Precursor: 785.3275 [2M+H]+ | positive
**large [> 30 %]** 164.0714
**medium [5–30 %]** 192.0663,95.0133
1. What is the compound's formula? C20H20N6O3
2. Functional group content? amide; benzene ring; pyrrolidine; furan
3. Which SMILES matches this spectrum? O=C(Nc1cccc(-c2nnnn2C2CC2)c1)C1CCCN1C(=O)c1ccco1
4. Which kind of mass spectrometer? Bruker timsTOF Pro 2
5. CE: 60 eV
6. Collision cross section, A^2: 274.3
